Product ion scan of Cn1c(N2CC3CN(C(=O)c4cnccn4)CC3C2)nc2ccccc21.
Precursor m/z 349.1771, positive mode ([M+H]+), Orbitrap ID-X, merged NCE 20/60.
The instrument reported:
(94.0649 4)
(97.0395 9)
(125.0344 4)
(148.0867 7)
(160.0867 18)
(198.1023 6)
(227.1290 3)
(349.1767 100)
